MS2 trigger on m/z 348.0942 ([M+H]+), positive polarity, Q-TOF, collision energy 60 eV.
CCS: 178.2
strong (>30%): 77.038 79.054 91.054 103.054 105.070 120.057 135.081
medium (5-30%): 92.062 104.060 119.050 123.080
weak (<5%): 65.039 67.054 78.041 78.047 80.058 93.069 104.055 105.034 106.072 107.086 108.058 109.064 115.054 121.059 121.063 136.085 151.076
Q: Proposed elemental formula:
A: C14H21NO5S2
Q: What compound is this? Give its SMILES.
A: COc1cc(C)c(S(=O)(=O)NCC2(S(C)(=O)=O)CC2)cc1C
